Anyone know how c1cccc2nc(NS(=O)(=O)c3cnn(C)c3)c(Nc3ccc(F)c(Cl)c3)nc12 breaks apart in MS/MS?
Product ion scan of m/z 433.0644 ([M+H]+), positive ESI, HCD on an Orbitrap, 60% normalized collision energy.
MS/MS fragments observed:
288.057;28
287.049;916
286.042;60
271.031;21
253.088;30
252.080;999
251.072;84
145.007;61
144.055;68
83.060;43
